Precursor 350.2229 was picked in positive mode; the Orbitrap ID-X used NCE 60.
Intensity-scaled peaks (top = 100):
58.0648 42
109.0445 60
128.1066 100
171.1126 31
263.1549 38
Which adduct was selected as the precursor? [M+H]+
Any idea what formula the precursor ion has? C19H29FN3O2+
Can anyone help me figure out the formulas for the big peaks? 263.1549 C15H20FN2O+; 171.1126 C8H15N2O2+; 128.1066 C7H14NO+; 109.0445 C7H6F+; 58.0648 C3H8N+
State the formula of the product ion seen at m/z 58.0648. C3H8N+
Which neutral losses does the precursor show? C4H9NO (morpholine) to 263.1549
Substructure-indicative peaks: 109.0445 = fluorobenzyl
Which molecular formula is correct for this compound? C19H28FN3O2
Count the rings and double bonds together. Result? 7
Best-matching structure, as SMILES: CC(CN1CCOCC1)NC(=O)N1CCCC1Cc1ccc(F)cc1
